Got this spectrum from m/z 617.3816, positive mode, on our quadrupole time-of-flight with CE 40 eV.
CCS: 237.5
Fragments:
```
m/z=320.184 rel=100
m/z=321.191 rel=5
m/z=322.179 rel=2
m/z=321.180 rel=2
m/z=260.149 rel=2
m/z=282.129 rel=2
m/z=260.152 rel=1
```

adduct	[2M+Na]+
formula	C17H23N5
fragments	320.184 C17H23N5Na+
